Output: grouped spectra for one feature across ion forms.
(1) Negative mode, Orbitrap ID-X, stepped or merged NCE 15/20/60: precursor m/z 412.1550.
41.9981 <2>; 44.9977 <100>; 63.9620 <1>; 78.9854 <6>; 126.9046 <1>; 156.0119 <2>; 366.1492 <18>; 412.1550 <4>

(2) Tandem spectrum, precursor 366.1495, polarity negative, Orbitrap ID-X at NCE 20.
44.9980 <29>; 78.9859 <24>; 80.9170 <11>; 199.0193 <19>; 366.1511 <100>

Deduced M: 367.1568 from 412.1550 as [M+HCOO]-; 367.1568 from 366.1495 as [M-H]-.
Composition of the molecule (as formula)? C17H25N3O4S. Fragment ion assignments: from the [M-H]- precursor, 78.9859 CH3O2S-. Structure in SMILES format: CC(C)CNC(=O)C1CCN(C(=O)c2ccc(S(C)(=O)=O)nc2)CC1.
